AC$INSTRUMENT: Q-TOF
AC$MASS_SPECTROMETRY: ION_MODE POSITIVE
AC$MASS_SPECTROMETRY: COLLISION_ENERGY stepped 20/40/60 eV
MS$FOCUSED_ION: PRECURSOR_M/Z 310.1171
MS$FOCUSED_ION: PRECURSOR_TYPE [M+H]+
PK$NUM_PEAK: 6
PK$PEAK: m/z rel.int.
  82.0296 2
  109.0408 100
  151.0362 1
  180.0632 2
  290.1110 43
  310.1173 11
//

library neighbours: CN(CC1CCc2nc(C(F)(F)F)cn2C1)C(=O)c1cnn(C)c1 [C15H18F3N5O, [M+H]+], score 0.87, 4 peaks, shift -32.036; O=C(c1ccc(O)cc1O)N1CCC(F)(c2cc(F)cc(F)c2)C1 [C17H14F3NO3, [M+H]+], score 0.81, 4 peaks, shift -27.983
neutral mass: 309.1089
formula: C15H14F3N3O
fragments: 290.1110 C15H14F2N3O+, 109.0408 C5H5N2O+
smiles: Cn1cc(C(=O)N2CCC(F)(c3cc(F)cc(F)c3)C2)cn1
name: 4-[3-(3,5-difluorophenyl)-3-fluoropyrrolidine-1-carbonyl]-1-methyl-1H-pyrazole
